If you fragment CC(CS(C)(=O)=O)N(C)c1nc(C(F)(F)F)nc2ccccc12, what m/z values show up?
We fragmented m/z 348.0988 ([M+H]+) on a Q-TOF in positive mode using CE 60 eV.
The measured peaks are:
over 30%	129.0457, 143.0615, 206.0535, 208.0696, 226.0595 [C10H7F3N3+], 248.1006, 268.1069 [C13H13F3N3+]
5 to 30%	80.0320, 116.0510, 198.0411, 228.0774, 252.0754 [C12H9F3N3+]
